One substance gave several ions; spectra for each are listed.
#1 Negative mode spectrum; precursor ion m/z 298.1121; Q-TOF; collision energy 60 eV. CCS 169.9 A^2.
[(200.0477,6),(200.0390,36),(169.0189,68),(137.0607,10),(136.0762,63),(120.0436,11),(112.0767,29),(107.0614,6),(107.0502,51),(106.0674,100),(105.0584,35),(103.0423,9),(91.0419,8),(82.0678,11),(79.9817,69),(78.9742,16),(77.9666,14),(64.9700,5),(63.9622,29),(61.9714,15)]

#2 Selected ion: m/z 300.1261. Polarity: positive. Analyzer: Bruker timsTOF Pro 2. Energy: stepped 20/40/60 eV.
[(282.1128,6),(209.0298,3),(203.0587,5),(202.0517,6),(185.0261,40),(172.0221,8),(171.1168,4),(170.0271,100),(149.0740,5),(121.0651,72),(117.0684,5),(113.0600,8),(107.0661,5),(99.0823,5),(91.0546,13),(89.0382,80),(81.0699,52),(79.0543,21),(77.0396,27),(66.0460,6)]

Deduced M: 299.1194 from 298.1121 as [M-H]-, 299.1188 from 300.1261 as [M+H]+.
Formula: C14H21NO4S
Fragments: from the [M+H]+ precursor, 185.0261 C8H9O3S+, 170.0271 C7H8NO2S+, 121.0651 C8H9O+, 89.0382 C7H5+, 81.0699 C6H9+
Smiles: COCc1cccc(S(=O)(=O)NC2CCC(CO)C2)c1
